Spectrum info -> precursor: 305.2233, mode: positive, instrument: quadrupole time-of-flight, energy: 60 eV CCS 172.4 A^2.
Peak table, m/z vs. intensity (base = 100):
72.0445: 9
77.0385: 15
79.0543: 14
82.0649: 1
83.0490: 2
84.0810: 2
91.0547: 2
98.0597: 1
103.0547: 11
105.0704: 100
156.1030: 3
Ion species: [M+H]+. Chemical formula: C18H28N2O2. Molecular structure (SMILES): C(NC(C)Cc1ccccc1C)C1CCC(C(=O)N(C)C)O1.
